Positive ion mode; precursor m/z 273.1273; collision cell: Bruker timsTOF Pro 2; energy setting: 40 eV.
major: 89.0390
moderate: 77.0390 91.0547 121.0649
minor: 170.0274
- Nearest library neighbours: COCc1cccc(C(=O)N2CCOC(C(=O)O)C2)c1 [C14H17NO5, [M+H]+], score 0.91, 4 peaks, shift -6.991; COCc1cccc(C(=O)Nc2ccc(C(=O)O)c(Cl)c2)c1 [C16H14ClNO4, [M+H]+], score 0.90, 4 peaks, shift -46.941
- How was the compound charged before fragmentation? [M+H]+
- Chemical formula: C12H20N2O3S
- Fragment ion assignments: 121.0649 C8H9O+, 91.0547 C7H7+, 89.0390 C7H5+, 77.0390 C6H5+
- Characteristic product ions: 91.0547 = benzyl/tropylium; 77.0390 = phenyl
- What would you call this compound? N-(2-amino-2-methylpropyl)-3-(methoxymethyl)benzene-1-sulfonamide
- Predicted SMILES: COCc1cccc(S(=O)(=O)NCC(C)(C)N)c1
